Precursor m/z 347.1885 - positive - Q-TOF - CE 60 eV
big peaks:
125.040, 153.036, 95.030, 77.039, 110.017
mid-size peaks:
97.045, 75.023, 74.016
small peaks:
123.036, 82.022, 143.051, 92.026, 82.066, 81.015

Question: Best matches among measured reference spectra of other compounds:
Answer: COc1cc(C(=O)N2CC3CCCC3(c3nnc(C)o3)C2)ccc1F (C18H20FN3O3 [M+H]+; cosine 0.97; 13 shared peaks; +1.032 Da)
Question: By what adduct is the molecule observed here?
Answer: [M+H]+
Question: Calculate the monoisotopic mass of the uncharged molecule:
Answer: 346.1805
Question: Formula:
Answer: C18H23FN4O2
Question: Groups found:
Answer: amide, methoxy, benzene ring, piperidine, aryl fluoride
Question: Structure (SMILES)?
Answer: C1CN(C(=O)c2ccc(F)c(OC)c2)CCC1c1nncn1C(C)C
